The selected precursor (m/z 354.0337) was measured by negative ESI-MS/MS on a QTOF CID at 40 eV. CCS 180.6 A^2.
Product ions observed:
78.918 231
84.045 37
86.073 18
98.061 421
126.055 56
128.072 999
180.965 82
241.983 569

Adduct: [M-H]-. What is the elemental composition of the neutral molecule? C15H18BrNO4. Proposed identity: 3-(4-bromophenyl)-3-[2-(oxolan-3-yl)acetamido]propanoic acid. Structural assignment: O=C(CC1CCOC1)NC(CC(=O)O)c1ccc(Br)cc1.
